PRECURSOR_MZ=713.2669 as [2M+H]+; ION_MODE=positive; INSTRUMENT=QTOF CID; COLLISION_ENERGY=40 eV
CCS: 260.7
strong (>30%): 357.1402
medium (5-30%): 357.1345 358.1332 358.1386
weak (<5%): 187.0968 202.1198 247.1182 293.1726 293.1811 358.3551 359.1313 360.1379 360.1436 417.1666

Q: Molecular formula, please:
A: C18H20N4O2S
